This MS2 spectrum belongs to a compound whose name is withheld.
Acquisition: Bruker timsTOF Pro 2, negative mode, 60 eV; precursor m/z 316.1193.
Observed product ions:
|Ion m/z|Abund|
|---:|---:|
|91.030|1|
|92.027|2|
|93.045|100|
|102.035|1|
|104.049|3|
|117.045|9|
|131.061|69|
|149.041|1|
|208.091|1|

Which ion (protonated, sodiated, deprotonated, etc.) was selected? [M-H]-. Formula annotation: C18H15N5O. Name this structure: N-(3-cyano-2-methylphenyl)-5-methyl-1-(pyridin-2-yl)-1H-pyrazole-4-carboxamide. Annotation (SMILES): Cc1c(C#N)cccc1NC(=O)c1cnn(-c2ccccn2)c1C.
